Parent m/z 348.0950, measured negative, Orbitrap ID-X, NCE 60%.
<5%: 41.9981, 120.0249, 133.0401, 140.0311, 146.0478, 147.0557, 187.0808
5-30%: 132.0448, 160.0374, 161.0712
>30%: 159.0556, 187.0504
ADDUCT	[M-H]-
FORMULA	C17H14F3N3O2
SMILES	Cc1cc(C)n(CC(=O)Nc2ccccc2C(F)(F)F)c(=O)c1C#N
